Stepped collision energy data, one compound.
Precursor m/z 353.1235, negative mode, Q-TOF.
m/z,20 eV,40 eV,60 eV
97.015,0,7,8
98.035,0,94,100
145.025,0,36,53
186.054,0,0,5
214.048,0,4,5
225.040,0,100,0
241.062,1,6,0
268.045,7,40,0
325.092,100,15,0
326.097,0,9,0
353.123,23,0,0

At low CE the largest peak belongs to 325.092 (C14H12F3N4O2-); by high CE, 98.035 (C3H4N3O-) is largest.
- Adduct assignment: [M-H]-
- From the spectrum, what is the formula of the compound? C16H17F3N4O2
- Proposed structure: FC(F)(F)c1cccc(C2(NC(=O)Cn3ncn(C)c3=O)CCC2)c1
